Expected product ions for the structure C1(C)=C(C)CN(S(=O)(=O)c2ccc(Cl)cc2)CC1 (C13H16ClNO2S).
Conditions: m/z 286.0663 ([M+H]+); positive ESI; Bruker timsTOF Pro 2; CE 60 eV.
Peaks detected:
mass=74.015, height=99; mass=75.023, height=401; mass=84.984, height=26;
mass=96.081, height=34; mass=111.000, height=1000; mass=139.006, height=31
